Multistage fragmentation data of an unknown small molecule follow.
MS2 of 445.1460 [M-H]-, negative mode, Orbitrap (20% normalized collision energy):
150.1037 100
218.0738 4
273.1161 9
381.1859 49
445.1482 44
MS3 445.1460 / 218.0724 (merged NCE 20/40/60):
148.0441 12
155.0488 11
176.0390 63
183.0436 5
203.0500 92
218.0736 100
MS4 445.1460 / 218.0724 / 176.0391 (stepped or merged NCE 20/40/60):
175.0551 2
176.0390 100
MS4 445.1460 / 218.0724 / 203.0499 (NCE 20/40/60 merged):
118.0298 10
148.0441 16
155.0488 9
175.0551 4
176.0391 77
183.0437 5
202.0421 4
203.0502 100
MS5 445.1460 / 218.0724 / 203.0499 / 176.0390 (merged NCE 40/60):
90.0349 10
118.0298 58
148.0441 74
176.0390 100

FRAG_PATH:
C20H22FN6O3S-, minus C6H14FN3O3S gives C14H8N3-, minus C2H4N gives C12H4N2-
C20H22FN6O3S-, minus C6H14FN3O3S gives C14H8N3-, minus CH3 gives C13H5N3-, minus CHN gives C12H4N2-
{"formula": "C20H23FN6O3S", "smiles": "N(C)(C1CN(c2ncnc(-c3ccc(OC)cc3)c2F)C1)S(=O)(=O)c1c(C)n[nH]c1C"}
